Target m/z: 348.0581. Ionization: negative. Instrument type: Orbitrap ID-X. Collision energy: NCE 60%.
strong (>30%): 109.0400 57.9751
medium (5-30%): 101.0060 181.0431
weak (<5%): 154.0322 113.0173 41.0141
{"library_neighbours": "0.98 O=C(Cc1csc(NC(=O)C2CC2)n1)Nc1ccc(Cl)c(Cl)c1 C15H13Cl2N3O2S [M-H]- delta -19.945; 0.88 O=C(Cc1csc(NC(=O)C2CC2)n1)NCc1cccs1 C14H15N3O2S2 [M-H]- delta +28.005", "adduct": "[M-H]-", "formula": "C16H16ClN3O2S", "smiles": "O=C(Cc1csc(NC(=O)C2CC2)n1)NCc1ccc(Cl)cc1"}
